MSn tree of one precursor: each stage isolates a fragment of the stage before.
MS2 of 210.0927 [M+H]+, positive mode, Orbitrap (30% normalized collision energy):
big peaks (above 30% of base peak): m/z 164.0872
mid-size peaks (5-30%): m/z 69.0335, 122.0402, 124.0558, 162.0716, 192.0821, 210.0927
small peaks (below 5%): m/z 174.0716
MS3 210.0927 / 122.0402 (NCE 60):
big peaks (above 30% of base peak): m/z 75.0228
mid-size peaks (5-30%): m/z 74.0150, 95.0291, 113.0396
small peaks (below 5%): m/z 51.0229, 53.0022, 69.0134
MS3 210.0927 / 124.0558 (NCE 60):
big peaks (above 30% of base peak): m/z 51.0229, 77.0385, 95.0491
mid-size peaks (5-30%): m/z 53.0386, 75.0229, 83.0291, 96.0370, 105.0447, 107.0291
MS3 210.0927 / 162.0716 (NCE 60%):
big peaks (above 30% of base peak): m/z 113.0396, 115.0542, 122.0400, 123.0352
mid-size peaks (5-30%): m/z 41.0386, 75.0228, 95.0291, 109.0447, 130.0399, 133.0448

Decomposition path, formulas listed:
C11H13FNO2+, minus C4H8O2 gives C7H5FN+
C11H13FNO2+, minus C4H6O2 gives C7H7FN+
C11H13FNO2+, minus CH4O2 gives C10H9FN+
Molecular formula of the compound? C11H12FNO2
Structure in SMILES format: O=C(O)C1CCN(c2ccccc2F)C1
